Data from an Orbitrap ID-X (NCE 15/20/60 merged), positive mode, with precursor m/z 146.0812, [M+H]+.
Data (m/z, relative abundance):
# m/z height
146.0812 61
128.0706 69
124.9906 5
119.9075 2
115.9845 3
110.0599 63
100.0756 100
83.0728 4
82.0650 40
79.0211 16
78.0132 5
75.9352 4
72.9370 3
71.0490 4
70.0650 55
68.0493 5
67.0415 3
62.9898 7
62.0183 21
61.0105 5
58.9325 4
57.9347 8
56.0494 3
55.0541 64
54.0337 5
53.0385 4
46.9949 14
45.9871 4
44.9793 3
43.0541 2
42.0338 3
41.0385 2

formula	C6H11NO3
fragments	128.0706 C6H10NO2+, 110.0599 C6H8NO+, 100.0756 C5H10NO+, 70.0650 C4H8N+, 55.0541 C4H7+
smiles	O=C(O)C1CCCCN1O
